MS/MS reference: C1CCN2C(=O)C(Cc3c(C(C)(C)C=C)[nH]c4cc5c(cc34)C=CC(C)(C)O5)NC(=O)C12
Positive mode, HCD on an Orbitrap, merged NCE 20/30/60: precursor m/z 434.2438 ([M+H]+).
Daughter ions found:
above 30% of base peak:
197.0836	212.1072	280.1701	366.1814
5-30%:
198.0914	378.1817	434.2441
below 5%:
69.0697	184.1122	194.0966	196.0757	210.0915	214.1232	222.0916	224.1073	226.1230	250.1229	252.1022	281.1737	350.1502
